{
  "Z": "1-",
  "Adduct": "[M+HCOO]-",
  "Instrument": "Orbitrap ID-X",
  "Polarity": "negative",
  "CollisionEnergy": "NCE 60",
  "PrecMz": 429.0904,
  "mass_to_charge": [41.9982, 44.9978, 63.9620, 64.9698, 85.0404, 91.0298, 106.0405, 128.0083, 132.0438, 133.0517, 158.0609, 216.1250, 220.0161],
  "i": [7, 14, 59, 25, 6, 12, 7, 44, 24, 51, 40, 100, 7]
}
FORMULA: C17H21ClN2O4S
SMILES: CN(C(=O)CNC(=O)C=Cc1cccc(Cl)c1)C1CCS(=O)(=O)CC1
